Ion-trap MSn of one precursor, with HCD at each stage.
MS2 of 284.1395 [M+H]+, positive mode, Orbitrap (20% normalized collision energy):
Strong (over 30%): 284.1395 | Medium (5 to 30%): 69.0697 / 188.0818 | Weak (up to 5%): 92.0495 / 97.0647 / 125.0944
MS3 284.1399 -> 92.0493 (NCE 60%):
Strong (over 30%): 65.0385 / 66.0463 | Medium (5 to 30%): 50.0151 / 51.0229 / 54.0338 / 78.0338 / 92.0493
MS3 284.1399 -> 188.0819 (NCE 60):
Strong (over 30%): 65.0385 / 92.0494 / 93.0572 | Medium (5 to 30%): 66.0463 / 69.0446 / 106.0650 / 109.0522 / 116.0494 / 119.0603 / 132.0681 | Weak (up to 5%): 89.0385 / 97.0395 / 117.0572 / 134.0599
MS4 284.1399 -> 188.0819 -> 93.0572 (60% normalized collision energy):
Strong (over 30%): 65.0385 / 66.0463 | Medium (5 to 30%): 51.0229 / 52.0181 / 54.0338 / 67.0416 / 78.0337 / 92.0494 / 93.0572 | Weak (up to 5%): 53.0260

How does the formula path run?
C16H18N3O2+ -(C10H12N2O2)-> C6H6N+
C16H18N3O2+ -(C6H8O)-> C10H10N3O+ -(C4H3N2O)-> C6H7N+
What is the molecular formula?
C16H17N3O2
Proposed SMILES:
c1cnc(Oc2ccc(NC(=O)C3CCCC3)cc2)cn1
